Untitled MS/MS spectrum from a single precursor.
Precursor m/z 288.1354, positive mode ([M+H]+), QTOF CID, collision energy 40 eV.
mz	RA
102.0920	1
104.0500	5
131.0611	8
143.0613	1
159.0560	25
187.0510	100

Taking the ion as [M+H]+, the neutral mass is 288.1354 - 1.0073 = 287.1281 Da.
Accurate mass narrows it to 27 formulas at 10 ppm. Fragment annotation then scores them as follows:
C13H22NO4P -1.8 ppm, 100%
C15H17N3O3 +3.9 ppm, 100%
C8H14FN9O2 +9.3 ppm, 100%
Coverage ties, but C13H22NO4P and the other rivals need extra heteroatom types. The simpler C15H17N3O3 is right (+3.9 ppm; RDBE 9).
Explained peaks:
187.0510 C10H7N2O2+, loss of C5H11NO
159.0560 C9H7N2O+, loss of C6H11NO2
131.0611 C8H7N2+, loss of C7H11NO3
Substructures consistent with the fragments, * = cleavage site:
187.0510 *C(=O)c1cnc2nc(C)ccc2c1O
159.0560 *c1cnc2nc(C)ccc2c1O
Thus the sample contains 3-(3-methoxy-3-methylazetidine-1-carbonyl)-7-methyl-1,8-naphthyridin-4-ol (C15H17N3O3), drawn as COC1(C)CN(C(=O)c2cnc3nc(C)ccc3c2O)C1.
